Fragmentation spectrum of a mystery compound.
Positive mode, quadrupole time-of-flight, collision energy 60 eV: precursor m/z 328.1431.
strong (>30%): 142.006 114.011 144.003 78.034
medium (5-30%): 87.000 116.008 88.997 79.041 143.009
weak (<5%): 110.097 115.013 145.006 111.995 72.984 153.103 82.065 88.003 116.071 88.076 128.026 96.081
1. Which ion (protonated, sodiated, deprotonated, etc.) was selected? [M+H]+
2. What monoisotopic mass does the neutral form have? 327.1350
3. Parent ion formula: C15H23ClN3O3+
4. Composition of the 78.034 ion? C5H4N+
5. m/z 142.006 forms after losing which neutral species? C9H18N2O2
6. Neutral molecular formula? C15H22ClN3O3
7. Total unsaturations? 6
8. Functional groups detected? ester; amide; methoxy; tertiary amine; piperidine; aryl chloride
9. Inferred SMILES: COC(=O)CN1CCCC(CNC(=O)c2cc(Cl)cn2C)C1
